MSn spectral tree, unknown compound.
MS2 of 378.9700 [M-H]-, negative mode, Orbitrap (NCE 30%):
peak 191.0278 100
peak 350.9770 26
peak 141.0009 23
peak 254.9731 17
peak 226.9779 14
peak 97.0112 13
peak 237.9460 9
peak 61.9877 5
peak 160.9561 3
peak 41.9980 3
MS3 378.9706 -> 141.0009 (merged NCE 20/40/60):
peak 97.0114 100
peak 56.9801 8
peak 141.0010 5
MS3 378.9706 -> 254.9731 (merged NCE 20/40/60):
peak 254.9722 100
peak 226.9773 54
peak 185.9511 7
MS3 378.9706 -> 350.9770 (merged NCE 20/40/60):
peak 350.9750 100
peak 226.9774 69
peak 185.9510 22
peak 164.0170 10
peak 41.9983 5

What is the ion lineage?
C16H9Cl2N2O3S- -(C6H4OS)-> C10H5Cl2N2O2-
C16H9Cl2N2O3S- -(CO)-> C15H9Cl2N2O2S-
{"formula": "C16H10Cl2N2O3S", "smiles": "C(=NNC(=O)c1csc(C)c1)c1coc2c(Cl)cc(Cl)cc2c1=O"}
